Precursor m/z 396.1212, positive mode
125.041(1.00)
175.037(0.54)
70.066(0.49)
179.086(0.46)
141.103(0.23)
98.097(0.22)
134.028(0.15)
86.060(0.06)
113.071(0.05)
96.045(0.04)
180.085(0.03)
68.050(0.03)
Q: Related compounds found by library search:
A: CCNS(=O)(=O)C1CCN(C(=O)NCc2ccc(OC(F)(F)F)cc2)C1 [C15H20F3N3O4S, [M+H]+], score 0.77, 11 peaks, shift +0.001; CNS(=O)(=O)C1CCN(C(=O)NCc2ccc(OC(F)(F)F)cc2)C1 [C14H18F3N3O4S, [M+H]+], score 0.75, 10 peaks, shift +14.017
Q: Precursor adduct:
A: [M+H]+
Q: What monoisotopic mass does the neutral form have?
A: 395.1127
Q: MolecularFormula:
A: C15H20F3N3O4S
Q: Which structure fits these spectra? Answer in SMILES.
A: CCNS(=O)(=O)C1CCN(C(=O)NCc2ccc(OC(F)F)c(F)c2)C1
Q: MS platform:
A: Bruker timsTOF Pro 2
Q: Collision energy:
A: 40 eV
Q: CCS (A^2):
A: 187.2
